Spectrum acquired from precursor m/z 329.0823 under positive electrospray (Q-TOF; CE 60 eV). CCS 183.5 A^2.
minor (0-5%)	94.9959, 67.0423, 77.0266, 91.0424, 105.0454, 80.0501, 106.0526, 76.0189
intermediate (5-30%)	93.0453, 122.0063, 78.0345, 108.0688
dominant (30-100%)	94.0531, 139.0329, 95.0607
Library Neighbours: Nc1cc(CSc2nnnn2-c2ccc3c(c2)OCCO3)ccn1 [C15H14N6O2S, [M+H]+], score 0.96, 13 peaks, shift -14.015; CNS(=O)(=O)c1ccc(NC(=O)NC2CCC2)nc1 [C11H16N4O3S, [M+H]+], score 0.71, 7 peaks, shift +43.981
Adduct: [M+H]+
Formula: C14H12N6O2S
Rdbe: 12
Groups: thioether; benzene ring; pyridine
Smiles: n1nc(SCc2ccnc(N)c2)n(-c2ccc3c(c2)OCO3)n1
